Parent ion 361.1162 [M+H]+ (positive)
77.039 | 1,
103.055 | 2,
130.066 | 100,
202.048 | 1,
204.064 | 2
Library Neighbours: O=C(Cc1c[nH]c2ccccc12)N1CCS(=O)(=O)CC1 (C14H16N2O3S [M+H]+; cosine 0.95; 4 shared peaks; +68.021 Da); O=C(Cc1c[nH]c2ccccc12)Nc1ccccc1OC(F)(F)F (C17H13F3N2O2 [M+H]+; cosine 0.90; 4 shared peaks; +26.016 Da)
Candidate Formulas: C19H15F3N2O2 (+1.0 ppm), C9H22ClFN8S2 (+2.2 ppm), C11H22FN2O8P (-2.4 ppm), C8H19Cl2FN10O (-4.2 ppm), C12H12F4N8O (+5.3 ppm); 111 CHNOPSFCl formulas within 10 ppm
Formula: C19H15F3N2O2
Fragments: 130.066 C9H8N+
Smiles: O=C(Cc1c[nH]c2ccccc12)N1CCOc2ccc(C(F)(F)F)cc21
Instrument: Bruker timsTOF Pro 2
Collision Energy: 40 eV
Ccs: 181.6
